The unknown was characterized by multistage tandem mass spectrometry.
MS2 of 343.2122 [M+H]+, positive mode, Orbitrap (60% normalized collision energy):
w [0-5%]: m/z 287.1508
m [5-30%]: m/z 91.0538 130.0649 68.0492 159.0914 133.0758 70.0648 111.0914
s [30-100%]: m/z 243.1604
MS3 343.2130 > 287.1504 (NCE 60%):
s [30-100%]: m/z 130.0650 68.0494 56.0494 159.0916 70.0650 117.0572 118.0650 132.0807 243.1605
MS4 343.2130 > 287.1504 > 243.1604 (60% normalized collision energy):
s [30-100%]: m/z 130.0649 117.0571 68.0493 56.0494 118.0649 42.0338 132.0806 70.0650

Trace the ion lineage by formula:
C19H27N4O2+ -(C4H8)-> C15H19N4O2+ -(CO2)-> C14H19N4+
formula: C19H26N4O2
smiles: Cc1cc(N2CCN(C(=O)OC(C)(C)C)CC2)n(-c2ccccc2)n1
